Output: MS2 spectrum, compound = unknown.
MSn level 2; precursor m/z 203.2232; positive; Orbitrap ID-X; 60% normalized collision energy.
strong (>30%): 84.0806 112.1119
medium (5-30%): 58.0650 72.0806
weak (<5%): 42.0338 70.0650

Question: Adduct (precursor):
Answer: [M+H]+
Question: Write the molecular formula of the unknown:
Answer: C10H26N4
Question: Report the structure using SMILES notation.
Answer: C(CCN)NCCCCNCCCN
Question: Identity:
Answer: spermine
